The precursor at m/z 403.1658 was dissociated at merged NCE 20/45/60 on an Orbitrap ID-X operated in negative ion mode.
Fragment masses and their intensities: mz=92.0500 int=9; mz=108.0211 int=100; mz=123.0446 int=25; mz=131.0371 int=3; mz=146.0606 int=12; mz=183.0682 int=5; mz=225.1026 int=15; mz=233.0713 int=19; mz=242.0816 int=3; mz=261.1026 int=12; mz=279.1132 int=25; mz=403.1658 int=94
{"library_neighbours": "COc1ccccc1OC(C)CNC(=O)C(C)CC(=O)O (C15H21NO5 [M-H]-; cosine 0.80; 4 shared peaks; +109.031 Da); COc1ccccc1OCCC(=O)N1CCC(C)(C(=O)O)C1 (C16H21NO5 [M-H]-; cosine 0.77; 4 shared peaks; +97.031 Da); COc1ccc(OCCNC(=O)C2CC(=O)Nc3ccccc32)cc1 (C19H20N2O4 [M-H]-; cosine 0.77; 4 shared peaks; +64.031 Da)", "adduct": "[M-H]-", "formula": "C24H24N2O4", "rdbe": "14", "smiles": "c1ccc(NC(=O)C(C)Oc2ccc(OC)cc2)c(C(=O)NCc2ccccc2)c1"}
